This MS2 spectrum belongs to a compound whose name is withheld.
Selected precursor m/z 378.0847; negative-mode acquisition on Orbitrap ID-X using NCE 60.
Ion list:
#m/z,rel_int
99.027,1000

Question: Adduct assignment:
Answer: [M+Cl]-
Question: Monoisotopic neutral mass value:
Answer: 343.1155
Question: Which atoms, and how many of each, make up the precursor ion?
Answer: C18H18ClFN3OS-
Question: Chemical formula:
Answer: C18H18FN3OS
Question: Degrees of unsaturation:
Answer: 11
Question: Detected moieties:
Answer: amide; benzene ring; thiazole; aryl fluoride
Question: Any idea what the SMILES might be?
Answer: c1(NC(=O)c2sc(-n3cccc3)nc2C(C)C)ccc(C)c(F)c1
Question: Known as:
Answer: N-(3-FLUORO-4-METHYLPHENYL)-4-(PROPAN-2-YL)-2-(1H-PYRROL-1-YL)-1,3-THIAZOLE-5-CARBOXAMIDE
